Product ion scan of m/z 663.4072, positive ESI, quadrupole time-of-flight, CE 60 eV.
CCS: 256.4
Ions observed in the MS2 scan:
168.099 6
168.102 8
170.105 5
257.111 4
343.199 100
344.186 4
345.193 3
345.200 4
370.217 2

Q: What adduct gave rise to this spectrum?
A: [2M+Na]+
Q: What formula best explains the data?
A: C18H28N2O3
Q: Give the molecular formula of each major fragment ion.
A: 343.199 C18H28N2NaO3+, 170.105 C8H14N2O2+, 168.102 C9H14NO2+, 168.099 C7H15NNaO2+
Q: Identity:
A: 3-(2-hydroxyethoxy)-N-[(2,4,6-trimethylphenyl)methyl]piperidine-1-carboxamide
Q: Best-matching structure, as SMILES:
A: Cc1cc(C)c(CNC(=O)N2CCCC(OCCO)C2)c(C)c1
